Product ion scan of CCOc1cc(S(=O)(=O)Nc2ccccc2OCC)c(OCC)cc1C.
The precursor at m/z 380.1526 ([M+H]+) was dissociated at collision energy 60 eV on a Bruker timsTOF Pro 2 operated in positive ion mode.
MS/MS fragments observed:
80.0496 42
91.0545 15
95.0495 10
108.0449 100
109.0526 90
123.0447 64
124.0524 69
137.0838 12
Ion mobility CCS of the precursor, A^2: 191.6
